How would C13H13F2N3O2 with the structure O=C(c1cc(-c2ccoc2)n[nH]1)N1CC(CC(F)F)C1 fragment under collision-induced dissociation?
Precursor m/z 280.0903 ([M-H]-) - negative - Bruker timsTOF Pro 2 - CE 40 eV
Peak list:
mz:104.051 int:4
mz:105.045 int:5 = C6H5N2-
mz:116.050 int:6
mz:117.045 int:9 = C7H5N2-
mz:132.032 int:48 = C7H4N2O-
mz:133.061 int:13
mz:158.037 int:20
mz:160.053 int:42
mz:161.035 int:21 = C8H5N2O2-
mz:161.049 int:14
mz:188.047 int:100 = C9H6N3O2-
mz:280.091 int:17 = C13H12F2N3O2-
Ion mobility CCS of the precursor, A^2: 176.1
